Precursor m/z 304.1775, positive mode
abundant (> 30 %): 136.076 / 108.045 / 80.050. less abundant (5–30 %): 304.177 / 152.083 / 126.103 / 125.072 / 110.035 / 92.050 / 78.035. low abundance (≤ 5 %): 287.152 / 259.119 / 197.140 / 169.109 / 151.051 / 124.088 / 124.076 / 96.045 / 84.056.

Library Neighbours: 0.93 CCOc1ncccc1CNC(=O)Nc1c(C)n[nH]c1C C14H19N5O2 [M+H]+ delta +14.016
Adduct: [M+H]+
Neutral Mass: 303.1695
Candidate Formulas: C15H21N5O2 (+2.3 ppm), C9H23F2N5O4 (-5.2 ppm), C10H21F4N5O (+6.6 ppm); 14 CHNOPSFCl formulas within 10 ppm
Formula: C15H21N5O2
Fragments: 152.083 C7H10N3O+; 136.076 C8H10NO+; 126.103 C6H12N3+; 108.045 C6H6NO+; 80.050 C5H6N+
Smiles: CCCn1cc(NC(=O)NCc2cccnc2OCC)cn1
Instrument: Bruker timsTOF Pro 2
Collision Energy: 20/40/60 eV combined
